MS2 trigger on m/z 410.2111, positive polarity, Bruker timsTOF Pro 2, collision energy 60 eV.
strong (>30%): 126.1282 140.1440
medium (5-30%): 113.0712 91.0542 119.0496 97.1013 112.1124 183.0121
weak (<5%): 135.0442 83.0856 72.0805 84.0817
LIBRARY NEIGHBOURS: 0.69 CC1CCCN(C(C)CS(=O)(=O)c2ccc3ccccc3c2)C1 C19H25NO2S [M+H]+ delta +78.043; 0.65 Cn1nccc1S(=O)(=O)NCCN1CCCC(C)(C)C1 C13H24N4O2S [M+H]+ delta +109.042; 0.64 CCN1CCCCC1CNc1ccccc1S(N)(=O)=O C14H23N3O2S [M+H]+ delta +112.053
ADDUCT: [M+H]+
CANDIDATE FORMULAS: C20H31N3O4S (+0.7 ppm), C19H33ClFNO5 (+1.7 ppm), C23H27F4NO (+2.3 ppm), C15H32ClN7O2S (+2.8 ppm), C25H31NO2S (-9.1 ppm); 83 CHNOPSFCl formulas within 10 ppm
FORMULA: C20H31N3O4S
DIAGNOSTIC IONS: 91.0542 = benzyl/tropylium, 84.0817 = tetrahydropyridinium (piperidine type)
NAME: 2-{N-[2-(3,3-dimethylpiperidin-1-yl)ethyl]-2,3-dihydro-1-benzofuran-7-sulfonamido}-N-methylacetamide
SMILES: CNC(=O)CN(CCN1CCCC(C)(C)C1)S(=O)(=O)c1cccc2c1OCC2
